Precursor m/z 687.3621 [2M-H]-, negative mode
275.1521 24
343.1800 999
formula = C18H24N4O3
rdbe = 9
groups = amide, pyrrolidine, pyrimidine
smiles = C1N(C(=O)c2cc(=O)[nH]c(C)n2)CC2(C)CN(C(=O)C3CC3)CC12C
instrument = Bruker timsTOF Pro 2
collision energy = 60 eV
ccs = 262.5
